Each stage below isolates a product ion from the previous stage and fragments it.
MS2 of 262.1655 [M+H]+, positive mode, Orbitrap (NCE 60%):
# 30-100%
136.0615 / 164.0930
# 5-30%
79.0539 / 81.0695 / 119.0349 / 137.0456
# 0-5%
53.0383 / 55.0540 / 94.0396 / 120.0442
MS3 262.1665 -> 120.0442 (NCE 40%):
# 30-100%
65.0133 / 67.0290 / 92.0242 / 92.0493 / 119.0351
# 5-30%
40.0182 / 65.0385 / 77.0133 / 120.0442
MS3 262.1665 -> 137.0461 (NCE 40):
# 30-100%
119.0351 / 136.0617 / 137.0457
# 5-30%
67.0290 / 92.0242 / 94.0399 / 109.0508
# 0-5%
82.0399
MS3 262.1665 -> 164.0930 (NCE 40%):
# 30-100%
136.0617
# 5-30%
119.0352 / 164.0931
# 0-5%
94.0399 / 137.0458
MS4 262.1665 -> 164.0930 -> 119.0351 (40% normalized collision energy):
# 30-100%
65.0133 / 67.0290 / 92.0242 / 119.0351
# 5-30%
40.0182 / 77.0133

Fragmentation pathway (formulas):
C13H20N5O+ -(C6H10O)-> C7H10N5+ -(C2H7N)-> C5H3N4+
Determine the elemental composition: C13H19N5O. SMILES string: CCn1cnc2c(NC3CCC(O)CC3)ncnc21.
